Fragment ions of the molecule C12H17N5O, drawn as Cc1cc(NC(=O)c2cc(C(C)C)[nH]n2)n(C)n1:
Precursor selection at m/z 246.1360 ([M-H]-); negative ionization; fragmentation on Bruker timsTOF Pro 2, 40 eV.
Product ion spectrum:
abundant [over 30%] at m/z 109.077 [C6H9N2-].
less abundant [5 to 30%] at m/z 81.047 [C4H5N2-],93.046 [C5H5N2-],94.053 [C5H6N2-].
low abundance [up to 5%] at m/z 95.048,110.071 [C5H8N3-],134.072 [C7H8N3-].
CCS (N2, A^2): 164.0
